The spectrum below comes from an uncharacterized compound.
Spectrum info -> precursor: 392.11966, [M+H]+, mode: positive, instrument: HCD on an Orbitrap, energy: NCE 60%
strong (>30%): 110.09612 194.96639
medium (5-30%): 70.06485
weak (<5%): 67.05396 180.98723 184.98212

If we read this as [M+H]+, the neutral should be 392.11966 - 1.0073 = 391.1124 Da.
Mass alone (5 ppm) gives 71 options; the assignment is C19H22ClN3O2S, error +0.7 ppm, RDBE 10.
Sub-formulas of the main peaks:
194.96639 C9H4ClOS+, loss of C10H19N3O
110.09612 C7H12N+, loss of C12H11ClN2O2S
70.06485 C4H8N+, loss of C15H15ClN2O2S; pyrrolinium (proline/pyrrolidine immonium)
Structural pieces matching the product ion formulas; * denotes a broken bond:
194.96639 *C(=O)c1cc2c(Cl)cccc2s1
70.06485 *C1CCCN1*
The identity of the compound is NC(=O)C1CCCN1C1CCN(C(=O)c2cc3c(Cl)cccc3s2)CC1, formula C19H22ClN3O2S.
